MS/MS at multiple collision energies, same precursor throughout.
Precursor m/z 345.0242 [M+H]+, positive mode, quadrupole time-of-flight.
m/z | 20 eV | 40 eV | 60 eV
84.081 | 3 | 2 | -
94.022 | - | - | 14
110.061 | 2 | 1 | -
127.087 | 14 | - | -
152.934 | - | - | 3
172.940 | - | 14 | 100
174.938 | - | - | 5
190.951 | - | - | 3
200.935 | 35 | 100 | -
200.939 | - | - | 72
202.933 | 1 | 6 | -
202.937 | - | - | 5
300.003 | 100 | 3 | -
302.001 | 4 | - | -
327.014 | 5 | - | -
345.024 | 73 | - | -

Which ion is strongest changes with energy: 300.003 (C12H12BrFNO2+) at the low end, 172.940 (C6H3BrF+) at the high end.
1. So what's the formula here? C13H14BrFN2O3
2. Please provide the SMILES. NC(=O)C1(O)CCCN(C(=O)c2ccc(Br)c(F)c2)C1
3. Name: 1-(4-bromo-3-fluorobenzoyl)-3-hydroxypiperidine-3-carboxamide
